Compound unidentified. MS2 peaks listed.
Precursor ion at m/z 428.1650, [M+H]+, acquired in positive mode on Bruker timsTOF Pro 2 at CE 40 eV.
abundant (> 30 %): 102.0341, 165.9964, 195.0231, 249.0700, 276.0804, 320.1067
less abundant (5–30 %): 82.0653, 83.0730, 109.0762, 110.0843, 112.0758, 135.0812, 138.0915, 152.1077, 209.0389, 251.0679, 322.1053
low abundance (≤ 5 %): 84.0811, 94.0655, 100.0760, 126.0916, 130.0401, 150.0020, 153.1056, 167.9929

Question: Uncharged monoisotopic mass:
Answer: 427.1566
Question: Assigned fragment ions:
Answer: 320.1067 C15H18N3O3S+; 165.9964 C7H4NO2S+; 102.0341 C7H4N+
Question: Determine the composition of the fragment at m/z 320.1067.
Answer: C15H18N3O3S+
Question: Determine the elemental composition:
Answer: C22H25N3O4S
Question: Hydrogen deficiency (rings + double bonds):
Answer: 12
Question: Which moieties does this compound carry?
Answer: amide, nitrile, sulfonamide, benzene ring, piperidine
Question: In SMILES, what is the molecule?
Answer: Cc1ccc(OCCNC(=O)C2CCN(S(=O)(=O)c3ccc(C#N)cc3)CC2)cc1
